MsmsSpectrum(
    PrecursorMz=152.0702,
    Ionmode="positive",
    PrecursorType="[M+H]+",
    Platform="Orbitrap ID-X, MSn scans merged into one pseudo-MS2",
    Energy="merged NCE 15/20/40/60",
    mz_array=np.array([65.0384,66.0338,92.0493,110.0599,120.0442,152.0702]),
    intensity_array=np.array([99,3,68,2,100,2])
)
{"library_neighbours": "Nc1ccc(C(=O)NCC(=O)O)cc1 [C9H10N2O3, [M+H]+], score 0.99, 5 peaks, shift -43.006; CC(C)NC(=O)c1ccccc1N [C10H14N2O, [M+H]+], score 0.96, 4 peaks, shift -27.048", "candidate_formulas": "C8H9NO2 (-2.7 ppm), C3H10ClN5 (+3.0 ppm)", "formula": "C8H9NO2", "fragments": "120.0442 C7H6NO+; 92.0493 C6H6N+", "class": "Benzenoids / Benzene and substituted derivatives", "smiles": "COC(=O)c1ccccc1N", "name": "Methyl anthranilate", "reported_from": "Brassica rapa"}
